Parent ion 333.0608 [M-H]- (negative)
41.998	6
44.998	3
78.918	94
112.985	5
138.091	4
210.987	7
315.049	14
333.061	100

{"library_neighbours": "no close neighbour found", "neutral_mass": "334.0681", "formula": "C16H19BrN2O", "neutral_losses": "H2O (water) to 315.049", "rdbe": "8", "groups": "amide; benzene ring; aryl bromide", "smiles": "CC(=NNC(=O)C1C2CCCCC21)c1ccc(Br)cc1", "name": "N'-[(1E)-1-(4-bromophenyl)ethylidene]bicyclo[4.1.0]heptane-7-carbohydrazide", "instrument": "Orbitrap ID-X, MSn scans merged into one pseudo-MS2", "collision_energy": "merged NCE 20/40/45/60"}
